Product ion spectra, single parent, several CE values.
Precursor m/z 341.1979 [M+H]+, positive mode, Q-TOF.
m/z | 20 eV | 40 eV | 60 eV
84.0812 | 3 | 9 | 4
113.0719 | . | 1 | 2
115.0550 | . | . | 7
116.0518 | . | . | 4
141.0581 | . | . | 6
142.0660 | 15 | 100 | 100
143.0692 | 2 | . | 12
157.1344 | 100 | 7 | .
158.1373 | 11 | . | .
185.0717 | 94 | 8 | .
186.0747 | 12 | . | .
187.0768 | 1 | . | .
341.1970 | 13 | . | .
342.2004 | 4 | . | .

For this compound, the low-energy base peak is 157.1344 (C8H17N2O+) and the high-energy base peak is 142.0660 (C10H8N+).
Question: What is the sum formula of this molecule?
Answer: C19H24N4O2
Question: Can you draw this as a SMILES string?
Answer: CC(=O)N(C)C1CCN(C(=O)NCc2cccc3cccnc23)CC1
